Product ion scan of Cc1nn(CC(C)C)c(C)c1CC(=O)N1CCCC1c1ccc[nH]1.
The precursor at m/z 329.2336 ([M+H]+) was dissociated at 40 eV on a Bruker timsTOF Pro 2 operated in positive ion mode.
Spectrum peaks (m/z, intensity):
(165.1393) 999
(109.0762) 639
(120.0811) 507
(193.1341) 236
(137.0714) 165
(70.0651) 119
(103.0546) 62
(93.0698) 47
(80.0493) 41
(118.0651) 30
(91.0542) 26
